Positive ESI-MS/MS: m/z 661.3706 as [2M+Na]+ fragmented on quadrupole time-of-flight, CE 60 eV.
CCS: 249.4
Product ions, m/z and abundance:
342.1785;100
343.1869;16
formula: C17H25N3O3
precursor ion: C34H50N6NaO6+
